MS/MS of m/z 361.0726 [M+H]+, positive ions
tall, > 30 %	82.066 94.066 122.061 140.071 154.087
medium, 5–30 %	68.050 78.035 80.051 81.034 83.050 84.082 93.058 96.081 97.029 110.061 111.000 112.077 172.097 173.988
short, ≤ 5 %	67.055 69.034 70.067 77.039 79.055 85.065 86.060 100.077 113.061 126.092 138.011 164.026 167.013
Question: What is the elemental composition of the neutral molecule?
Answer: C15H18Cl2N2O4
Question: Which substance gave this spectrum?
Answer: methyl 1-{[(2,5-dichlorophenyl)carbamoyl]methyl}-5-hydroxypiperidine-3-carboxylate
Question: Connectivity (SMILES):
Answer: COC(=O)C1CC(O)CN(CC(=O)Nc2cc(Cl)ccc2Cl)C1
Question: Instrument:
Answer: Bruker timsTOF Pro 2
Question: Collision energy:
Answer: 60 eV
Question: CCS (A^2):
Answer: 185.3
